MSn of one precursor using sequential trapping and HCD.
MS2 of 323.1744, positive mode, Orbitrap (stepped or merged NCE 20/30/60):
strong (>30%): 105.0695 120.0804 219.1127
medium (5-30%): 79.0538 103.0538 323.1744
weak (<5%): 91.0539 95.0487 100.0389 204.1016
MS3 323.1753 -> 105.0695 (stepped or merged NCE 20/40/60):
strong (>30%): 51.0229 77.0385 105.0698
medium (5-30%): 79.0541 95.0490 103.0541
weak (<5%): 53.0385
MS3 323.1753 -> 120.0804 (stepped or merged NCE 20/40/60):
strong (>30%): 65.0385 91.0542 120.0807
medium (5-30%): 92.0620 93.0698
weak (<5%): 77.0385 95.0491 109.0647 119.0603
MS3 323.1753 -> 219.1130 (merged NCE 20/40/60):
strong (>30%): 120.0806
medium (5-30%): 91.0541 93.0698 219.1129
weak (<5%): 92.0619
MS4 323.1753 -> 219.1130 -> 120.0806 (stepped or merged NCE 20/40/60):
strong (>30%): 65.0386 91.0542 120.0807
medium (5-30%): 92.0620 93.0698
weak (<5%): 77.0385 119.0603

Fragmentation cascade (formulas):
C20H23N2O2+ -(C12H14N2O2)-> C8H9+
C20H23N2O2+ -(C12H13NO2)-> C8H10N+
C20H23N2O2+ -(C8H8)-> C12H15N2O2+ -(C4H5NO2)-> C8H10N+
1. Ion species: [M+H]+
2. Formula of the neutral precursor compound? C20H22N2O2
3. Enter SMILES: c1cccc(C(C)NC(=O)C2CC(=O)N(c3ccc(C)cc3)C2)c1
